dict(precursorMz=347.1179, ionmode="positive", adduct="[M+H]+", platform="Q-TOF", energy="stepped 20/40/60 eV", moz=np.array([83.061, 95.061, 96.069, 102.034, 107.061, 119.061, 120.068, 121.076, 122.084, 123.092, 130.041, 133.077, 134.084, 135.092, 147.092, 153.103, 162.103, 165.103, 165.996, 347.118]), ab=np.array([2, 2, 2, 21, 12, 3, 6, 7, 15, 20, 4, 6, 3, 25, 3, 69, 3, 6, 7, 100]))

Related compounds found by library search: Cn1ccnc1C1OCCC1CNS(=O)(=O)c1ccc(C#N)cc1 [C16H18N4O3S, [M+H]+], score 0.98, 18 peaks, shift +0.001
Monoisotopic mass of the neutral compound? 346.1100
Empirical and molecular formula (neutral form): C16H18N4O3S
What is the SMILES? Cn1ccnc1C1OCCC1CNS(=O)(=O)c1cccc(C#N)c1
Identified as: 3-cyano-N-{[(2R,3S)-2-(1-methyl-1H-imidazol-2-yl)oxolan-3-yl]methyl}benzene-1-sulfonamide
